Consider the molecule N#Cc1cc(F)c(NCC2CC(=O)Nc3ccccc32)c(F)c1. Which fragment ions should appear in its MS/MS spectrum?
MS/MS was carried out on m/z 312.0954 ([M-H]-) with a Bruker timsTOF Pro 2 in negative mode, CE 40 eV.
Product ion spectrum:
mzs = { 116.0503,118.0097,118.0661,128.0506,131.0373,133.0213,138.0158,144.0460,146.0618,153.0274,159.0370,274.0795 };
intensities = { 9,10,9,49,5,3,10,93,100,45,2,3 };
label = ["C8H6N-","C7HFN-","C8H8N-","C9H6N-","C8H5NO-","C7H2FN2-","C7H2F2N-","C9H6NO-","C9H8NO-","C7H3F2N2-","",""]
CCS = 170.8
